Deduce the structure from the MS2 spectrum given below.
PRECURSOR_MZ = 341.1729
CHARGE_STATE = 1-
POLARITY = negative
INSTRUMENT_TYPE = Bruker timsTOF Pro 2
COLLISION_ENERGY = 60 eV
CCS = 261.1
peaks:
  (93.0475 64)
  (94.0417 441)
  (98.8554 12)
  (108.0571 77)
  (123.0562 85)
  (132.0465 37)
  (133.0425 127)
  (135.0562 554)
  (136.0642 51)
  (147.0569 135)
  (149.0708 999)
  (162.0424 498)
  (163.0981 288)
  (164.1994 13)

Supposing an [M-H]- ion, M works out to 341.1729 + 1.0073 = 342.1802 Da.
formula_candidates=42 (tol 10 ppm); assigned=C17H22N6O2; error=-0.7 ppm; rdbe=10
Fragment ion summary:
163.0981 C8H11N4-, loss of C9H10N2O2
149.0708 C8H9N2O-, loss of C9H12N4O
147.0569 C8H7N2O-, loss of C9H14N4O
135.0562 C7H7N2O-, loss of C10H14N4O
94.0417 C4H4N3-, loss of C13H17N3O2
This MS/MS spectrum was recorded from c1(C)nc(C)c(CCC(=O)N2CCN(c3ncccn3)CC2)c(=O)[nH]1, which has the formula C17H22N6O2.
